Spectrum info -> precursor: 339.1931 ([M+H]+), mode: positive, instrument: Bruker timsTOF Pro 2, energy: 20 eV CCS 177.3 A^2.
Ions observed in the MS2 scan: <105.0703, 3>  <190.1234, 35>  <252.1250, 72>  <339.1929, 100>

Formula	C18H22N6O
Smiles	c12cnn(C)c1ncnc2NCc1ccccc1CN1CCC(O)C1
